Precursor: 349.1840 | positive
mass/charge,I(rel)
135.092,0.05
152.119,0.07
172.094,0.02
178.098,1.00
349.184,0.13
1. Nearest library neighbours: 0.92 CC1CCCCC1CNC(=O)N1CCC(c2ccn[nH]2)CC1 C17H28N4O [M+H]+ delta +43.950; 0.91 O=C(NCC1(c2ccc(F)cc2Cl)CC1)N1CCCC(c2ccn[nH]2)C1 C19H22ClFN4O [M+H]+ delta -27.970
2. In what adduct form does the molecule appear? [M+H]+
3. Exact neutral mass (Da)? 348.1762
4. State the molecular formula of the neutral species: C18H22F2N4O
5. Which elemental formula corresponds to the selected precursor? C18H23F2N4O+
6. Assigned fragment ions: 178.098 C9H12N3O+, 152.119 C8H14N3+, 135.092 C8H11N2+
7. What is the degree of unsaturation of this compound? 9
8. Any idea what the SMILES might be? CC(CNC(=O)N1CCC(c2ccn[nH]2)CC1)c1ccc(F)cc1F
9. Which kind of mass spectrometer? Bruker timsTOF Pro 2
10. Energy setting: 20 eV
11. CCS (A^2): 174.0
